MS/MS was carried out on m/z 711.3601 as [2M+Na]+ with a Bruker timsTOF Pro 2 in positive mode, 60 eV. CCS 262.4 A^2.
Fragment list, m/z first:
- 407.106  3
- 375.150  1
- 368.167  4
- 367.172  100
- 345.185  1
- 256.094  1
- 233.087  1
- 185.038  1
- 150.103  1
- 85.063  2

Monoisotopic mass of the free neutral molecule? 344.1848. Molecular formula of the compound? C18H24N4O3. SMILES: CCCc1n[nH]c(C2CN(C(=O)C(OC)c3ccccc3)CCO2)n1.
